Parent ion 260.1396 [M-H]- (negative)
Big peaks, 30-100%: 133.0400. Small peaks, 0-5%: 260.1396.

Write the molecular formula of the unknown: C14H19N3O2
What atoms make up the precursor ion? C14H18N3O2-
Structure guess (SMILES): CC(C)CCCNC(=O)c1[nH]c(=O)c(C#N)cc1C
Instrument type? Orbitrap ID-X
Collision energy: NCE 30%
